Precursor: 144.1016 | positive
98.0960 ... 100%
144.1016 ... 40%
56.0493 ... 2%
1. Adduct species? [M+H]+
2. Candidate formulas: C7H13NO2 (-2.1 ppm)
3. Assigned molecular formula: C7H13NO2
4. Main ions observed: 98.0960 C6H12N+
5. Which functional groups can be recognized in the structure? carboxylic acid, secondary amine, piperidine
6. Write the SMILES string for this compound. CC1CCNC(C(=O)O)C1
7. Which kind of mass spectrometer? Orbitrap ID-X
8. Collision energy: NCE 20%
